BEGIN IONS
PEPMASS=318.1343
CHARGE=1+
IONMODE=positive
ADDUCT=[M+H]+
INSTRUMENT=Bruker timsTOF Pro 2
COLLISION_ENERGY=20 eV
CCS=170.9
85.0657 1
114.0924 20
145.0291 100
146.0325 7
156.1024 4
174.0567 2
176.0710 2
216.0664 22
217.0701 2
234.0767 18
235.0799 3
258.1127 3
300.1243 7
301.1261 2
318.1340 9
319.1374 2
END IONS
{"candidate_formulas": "C13H15F4N5 (+2.1 ppm), C17H19NO5 (+2.2 ppm), C12H25F2NO2S2 (-7.7 ppm), C9H22Cl2FN7 (-8.7 ppm); 42 CHNOPSFCl formulas within 10 ppm", "formula": "C17H19NO5", "precursor_ion": "C17H20NO5+", "fragments": "216.0664 C12H10NO3+, 145.0291 C9H5O2+, 114.0924 C6H12NO+", "smiles": "c1cccc2c(C(=O)N(CCC(=O)O)C3CCOCC3)coc12"}
